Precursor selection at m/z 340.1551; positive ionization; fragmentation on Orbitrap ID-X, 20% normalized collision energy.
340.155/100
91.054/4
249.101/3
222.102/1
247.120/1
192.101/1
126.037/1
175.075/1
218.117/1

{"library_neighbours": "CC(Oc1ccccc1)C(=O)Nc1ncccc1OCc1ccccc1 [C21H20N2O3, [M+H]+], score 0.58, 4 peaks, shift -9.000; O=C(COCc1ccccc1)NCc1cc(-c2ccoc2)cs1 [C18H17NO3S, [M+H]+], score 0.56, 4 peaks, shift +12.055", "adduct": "[M+H]+", "formula": "C21H17N5", "precursor_ion": "C21H18N5+", "fragments": "91.054 C7H7+", "diagnostic_ions": "91.054 = benzyl/tropylium", "smiles": "c1ccc(Cn2c3ccccc3n3c(Nc4ccccc4)nnc23)cc1"}
